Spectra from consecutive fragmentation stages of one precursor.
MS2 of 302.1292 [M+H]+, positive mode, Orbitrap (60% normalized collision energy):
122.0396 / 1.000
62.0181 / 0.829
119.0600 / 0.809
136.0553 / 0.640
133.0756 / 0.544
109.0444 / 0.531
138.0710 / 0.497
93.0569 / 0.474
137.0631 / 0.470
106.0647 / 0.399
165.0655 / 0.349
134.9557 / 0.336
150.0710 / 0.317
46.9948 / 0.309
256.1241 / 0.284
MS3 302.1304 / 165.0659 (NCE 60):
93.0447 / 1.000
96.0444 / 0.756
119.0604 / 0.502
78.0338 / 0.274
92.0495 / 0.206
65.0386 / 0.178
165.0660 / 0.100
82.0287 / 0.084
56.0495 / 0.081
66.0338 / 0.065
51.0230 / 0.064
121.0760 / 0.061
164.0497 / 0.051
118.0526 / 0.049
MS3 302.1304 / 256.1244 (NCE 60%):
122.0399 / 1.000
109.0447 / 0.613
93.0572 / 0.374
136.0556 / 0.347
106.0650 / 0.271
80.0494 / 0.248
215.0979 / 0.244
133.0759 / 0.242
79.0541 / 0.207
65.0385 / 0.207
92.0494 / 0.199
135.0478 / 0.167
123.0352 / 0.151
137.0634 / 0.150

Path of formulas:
C16H17FN3O2+, minus C8H8FN gives C8H9N2O2+
C16H17FN3O2+, minus CH2O2 gives C15H15FN3+
Deduce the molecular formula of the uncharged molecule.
C16H16FN3O2
Structure, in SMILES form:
O=C(O)c1cccc(N2CCN(c3ccc(F)cc3)CC2)n1
